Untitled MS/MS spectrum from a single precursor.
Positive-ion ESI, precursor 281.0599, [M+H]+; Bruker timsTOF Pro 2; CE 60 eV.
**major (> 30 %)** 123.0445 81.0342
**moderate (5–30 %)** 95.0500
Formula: C12H12N2O4S
Smiles: Cc1cc(C(=O)NCc2nc(C(=O)O)cs2)c(C)o1
Name: 2-{[(2,5-dimethylfuran-3-yl)formamido]methyl}-1,3-thiazole-4-carboxylic acid
